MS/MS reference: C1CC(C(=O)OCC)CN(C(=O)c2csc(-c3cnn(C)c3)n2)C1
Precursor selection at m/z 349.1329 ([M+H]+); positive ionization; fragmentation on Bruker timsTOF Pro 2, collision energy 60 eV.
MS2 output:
strong (>30%): 120.056 164.028 [C7H6N3S+]
medium (5-30%): 132.057 137.017 [C6H5N2S+] 192.023 [C8H6N3OS+]
weak (<5%): 93.046
Ion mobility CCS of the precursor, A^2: 180.5
